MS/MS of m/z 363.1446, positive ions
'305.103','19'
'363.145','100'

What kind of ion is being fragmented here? [M]+. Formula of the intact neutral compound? C20H19N4O3+. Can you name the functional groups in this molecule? ketone; methoxy; benzene ring; imidazole. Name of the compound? Sepantronium. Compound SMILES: C(c1cnccn1)[n+]1c2c(n(CCOC)c1C)C(=O)c1ccccc1C2=O. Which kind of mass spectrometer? Orbitrap ID-X. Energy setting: 20% (normalized).
